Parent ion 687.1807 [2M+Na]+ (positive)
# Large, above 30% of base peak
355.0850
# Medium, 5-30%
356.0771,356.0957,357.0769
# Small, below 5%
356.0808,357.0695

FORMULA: C15H16N4O3S
INSTRUMENT: Bruker timsTOF Pro 2
COLLISION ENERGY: 20 eV
CCS: 265.9
